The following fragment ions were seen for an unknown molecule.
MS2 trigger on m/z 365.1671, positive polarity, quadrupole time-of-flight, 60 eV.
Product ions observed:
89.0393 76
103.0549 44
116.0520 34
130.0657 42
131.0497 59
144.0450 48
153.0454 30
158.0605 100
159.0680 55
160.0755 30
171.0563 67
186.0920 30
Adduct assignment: [M+H]+. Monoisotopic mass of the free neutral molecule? 364.1587. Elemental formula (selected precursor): C22H22FN2O2+. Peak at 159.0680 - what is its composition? C10H9NO+. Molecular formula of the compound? C22H21FN2O2. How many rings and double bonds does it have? 13. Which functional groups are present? amide; benzene ring; pyridine; aryl fluoride. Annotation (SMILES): C(=O)(c1cc2ccccc2c(=O)n1C)N(C1CC1)C(C)c1ccccc1F.
